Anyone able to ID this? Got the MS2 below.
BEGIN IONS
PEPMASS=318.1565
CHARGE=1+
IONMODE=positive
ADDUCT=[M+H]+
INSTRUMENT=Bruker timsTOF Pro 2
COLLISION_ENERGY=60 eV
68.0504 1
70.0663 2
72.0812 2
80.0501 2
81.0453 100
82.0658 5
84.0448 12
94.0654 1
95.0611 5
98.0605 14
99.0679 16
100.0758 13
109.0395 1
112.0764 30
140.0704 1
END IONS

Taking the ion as [M+H]+, the neutral mass is 318.1565 - 1.0073 = 317.1492 Da.
Filtering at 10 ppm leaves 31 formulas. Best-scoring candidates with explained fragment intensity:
C15H19N5O3 +1.4 ppm, 100%
C12H20FN5O4 -2.2 ppm, 100%
C13H24N3O4P -3.8 ppm, 100%
C10H20ClN9O +4.1 ppm, 100%
C14H24ClN3O3 -4.4 ppm, 100%
Fragment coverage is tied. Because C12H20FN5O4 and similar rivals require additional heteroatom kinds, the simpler C15H19N5O3 is chosen (+1.4 ppm; RDBE 9).
Going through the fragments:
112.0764 C6H10NO+, loss of C9H10N4O2
100.0758 C5H10NO+, loss of C10H10N4O2; methylene-morpholinium
98.0605 C5H8NO+, loss of C10H12N4O2
95.0611 C5H7N2+, loss of C10H13N3O3
84.0448 C4H6NO+, loss of C11H14N4O2
82.0658 C5H8N+, loss of C10H12N4O3
81.0453 C4H5N2+, loss of C11H15N3O3
Our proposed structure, CC1OCCN(C(=O)Cn2cccn2)C1c1nc(C2CC2)no1, matches the formula C15H19N5O3.
